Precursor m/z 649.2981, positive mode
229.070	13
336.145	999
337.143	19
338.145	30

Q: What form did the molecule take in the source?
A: [2M+Na]+
Q: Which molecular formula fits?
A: C16H19N5O2
Q: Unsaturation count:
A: 10
Q: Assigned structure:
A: C(C)(NC(=O)c1ccccc1N1CCCC1=O)c1nnc(C)[nH]1
Q: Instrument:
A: Bruker timsTOF Pro 2
Q: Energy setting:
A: 20 eV
Q: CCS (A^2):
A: 244.2
